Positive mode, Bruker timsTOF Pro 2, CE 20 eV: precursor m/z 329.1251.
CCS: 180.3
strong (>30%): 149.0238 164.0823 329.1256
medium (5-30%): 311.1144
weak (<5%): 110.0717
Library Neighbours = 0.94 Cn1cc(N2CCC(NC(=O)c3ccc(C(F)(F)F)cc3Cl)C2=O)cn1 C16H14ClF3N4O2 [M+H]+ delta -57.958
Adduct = [M+H]+
Candidate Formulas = C13H25FO4S2 (0.0 ppm), C9H13F5N8 (-1.6 ppm), C16H16N4O4 (+2.0 ppm), C11H25ClN4OS2 (+6.1 ppm); 57 CHNOPSFCl formulas within 10 ppm
Formula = C16H16N4O4
Groups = carboxylic acid; amide; lactam; benzene ring; pyrazole
Smiles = Cn1cc(N2CCC(NC(=O)c3ccc(C(=O)O)cc3)C2=O)cn1
Name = 4-{[1-(1-methyl-1H-pyrazol-4-yl)-2-oxopyrrolidin-3-yl]carbamoyl}benzoic acid
